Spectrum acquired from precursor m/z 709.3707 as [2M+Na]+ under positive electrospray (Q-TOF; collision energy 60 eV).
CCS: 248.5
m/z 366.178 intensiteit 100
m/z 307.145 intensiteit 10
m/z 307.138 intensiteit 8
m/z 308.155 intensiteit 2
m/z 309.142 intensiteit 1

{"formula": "C19H25N3O3", "groups": "amide; alcohol; benzene ring; indole; piperidine", "smiles": "Cc1cccc2c(CCC(=O)N3CCCC(O)(CC(N)=O)C3)c[nH]c12"}
